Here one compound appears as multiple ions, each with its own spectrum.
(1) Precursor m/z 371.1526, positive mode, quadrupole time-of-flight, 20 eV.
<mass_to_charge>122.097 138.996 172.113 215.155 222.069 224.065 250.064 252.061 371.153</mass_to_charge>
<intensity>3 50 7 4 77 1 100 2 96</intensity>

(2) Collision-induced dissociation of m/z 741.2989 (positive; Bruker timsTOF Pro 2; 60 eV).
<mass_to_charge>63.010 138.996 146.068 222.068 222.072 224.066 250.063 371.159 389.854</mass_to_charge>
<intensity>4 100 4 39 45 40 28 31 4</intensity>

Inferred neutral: 370.1453 from 371.1526 as [M+H]+; 370.1458 from 741.2989 as [2M+H]+
What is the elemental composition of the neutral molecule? C21H23ClN2O2. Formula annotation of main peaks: from the [M+H]+ precursor, 250.064 C13H13ClNO2+, 222.069 C12H13ClNO+, 215.155 C14H19N2+, 172.113 C12H14N+, 138.996 C7H4ClO+. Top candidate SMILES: CCc1ccc(NC(=O)C2CCN(C(=O)c3ccc(Cl)cc3)CC2)cc1.
